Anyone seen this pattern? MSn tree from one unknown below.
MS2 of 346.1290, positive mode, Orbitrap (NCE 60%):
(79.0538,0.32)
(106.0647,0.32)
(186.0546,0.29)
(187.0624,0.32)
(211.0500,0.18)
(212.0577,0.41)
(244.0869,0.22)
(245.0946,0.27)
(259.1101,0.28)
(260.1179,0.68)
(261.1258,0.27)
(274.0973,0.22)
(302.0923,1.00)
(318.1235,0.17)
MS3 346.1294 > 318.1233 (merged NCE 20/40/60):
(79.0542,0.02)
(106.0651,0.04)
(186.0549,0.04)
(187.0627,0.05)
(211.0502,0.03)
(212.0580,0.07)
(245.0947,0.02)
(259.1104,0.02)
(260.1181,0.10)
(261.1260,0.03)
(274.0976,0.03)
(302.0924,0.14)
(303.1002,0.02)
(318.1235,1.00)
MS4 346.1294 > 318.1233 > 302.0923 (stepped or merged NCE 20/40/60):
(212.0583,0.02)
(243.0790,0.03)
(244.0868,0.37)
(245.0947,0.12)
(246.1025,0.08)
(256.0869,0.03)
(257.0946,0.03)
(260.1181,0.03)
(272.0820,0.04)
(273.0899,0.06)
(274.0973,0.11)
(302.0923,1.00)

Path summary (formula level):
C19H16N5O2+ -(N2)-> C19H16N3O2+ -(CH4)-> C18H12N3O2+
Adduct: [M+H]+
Formula: C19H15N5O2
Smiles: Cc1ccc(-n2nnnc2-c2cnc3cc4c(cc3c2C)OCO4)cc1
